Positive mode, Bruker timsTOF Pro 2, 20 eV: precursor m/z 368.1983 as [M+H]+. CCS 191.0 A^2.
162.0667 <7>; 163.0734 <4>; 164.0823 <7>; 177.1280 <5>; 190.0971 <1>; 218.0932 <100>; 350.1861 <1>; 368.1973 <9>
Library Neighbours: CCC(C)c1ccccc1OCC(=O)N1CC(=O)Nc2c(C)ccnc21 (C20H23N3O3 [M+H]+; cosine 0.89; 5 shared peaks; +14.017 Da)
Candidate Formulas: C21H25N3O3 (+3.9 ppm), C19H27F2N3S (+4.5 ppm), C11H23F2N9O3 (+5.0 ppm), C16H34ClN3S2 (+7.5 ppm), C15H27F6NO2 (-9.7 ppm); 47 CHNOPSFCl formulas within 10 ppm
Formula: C21H25N3O3
Precursor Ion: C21H26N3O3+
Fragments: 218.0932 C11H12N3O2+; 164.0823 C8H10N3O+; 162.0667 C8H8N3O+
Smiles: Cc1ccc(C(C)C)c(OC(C)C(=O)N2CC(=O)Nc3c(C)ccnc32)c1
Name: 8-methyl-4-{2-[5-methyl-2-(propan-2-yl)phenoxy]propanoyl}-1H,2H,3H,4H-pyrido[2,3-b]pyrazin-2-one
